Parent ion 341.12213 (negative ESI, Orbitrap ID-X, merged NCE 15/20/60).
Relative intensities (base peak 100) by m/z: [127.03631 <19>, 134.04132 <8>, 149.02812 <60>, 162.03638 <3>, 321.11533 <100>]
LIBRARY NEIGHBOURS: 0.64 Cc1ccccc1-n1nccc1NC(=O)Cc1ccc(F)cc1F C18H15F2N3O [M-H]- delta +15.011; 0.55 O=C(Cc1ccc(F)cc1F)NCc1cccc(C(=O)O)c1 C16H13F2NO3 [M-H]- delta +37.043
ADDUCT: [M-H]-
FORMULA: C18H16F2N4O
PRECURSOR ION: C18H15F2N4O-
GROUPS: amide; benzene ring; pyridine; pyrazole; aryl fluoride
SMILES: Cn1cc(-c2cc(CNC(=O)Cc3ccc(F)cc3F)ccn2)cn1
